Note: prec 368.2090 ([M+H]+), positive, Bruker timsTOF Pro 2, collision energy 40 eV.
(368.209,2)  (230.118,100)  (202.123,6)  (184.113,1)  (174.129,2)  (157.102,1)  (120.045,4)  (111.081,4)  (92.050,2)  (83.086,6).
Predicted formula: C20H25N5O2. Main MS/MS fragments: 230.118 C14H16NO2+; 202.123 C13H16NO+; 120.045 C7H6NO+; 111.081 C7H11O+; 83.086 C6H11+. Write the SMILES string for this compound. CN(C)c1ncncc1NC(=O)c1cccc(NC(=O)C2CCCCC2)c1. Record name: 3-cyclohexaneamido-N-[4-(dimethylamino)pyrimidin-5-yl]benzamide.
